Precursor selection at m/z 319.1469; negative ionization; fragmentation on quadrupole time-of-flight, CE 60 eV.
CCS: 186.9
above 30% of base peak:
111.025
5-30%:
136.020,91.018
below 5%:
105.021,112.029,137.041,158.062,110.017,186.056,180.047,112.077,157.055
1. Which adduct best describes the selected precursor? [M-H]-
2. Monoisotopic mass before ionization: 320.1536
3. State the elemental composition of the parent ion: C17H20FN2O3-
4. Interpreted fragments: 136.020 C7H3FNO-, 111.025 C6H4FO-, 105.021 C6H3NO-, 91.018 C6H3O-
5. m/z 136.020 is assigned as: C7H3FNO-
6. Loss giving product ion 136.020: C10H17NO2
7. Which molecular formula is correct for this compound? C17H21FN2O3
8. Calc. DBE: 8
9. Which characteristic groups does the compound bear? amide, phenol, benzene ring, pyrrolidine, aryl fluoride
10. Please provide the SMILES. O=C(NC1CCN(C(=O)C2CCCC2)C1)c1ccc(O)cc1F
11. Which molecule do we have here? N-(1-cyclopentanecarbonylpyrrolidin-3-yl)-2-fluoro-4-hydroxybenzamide
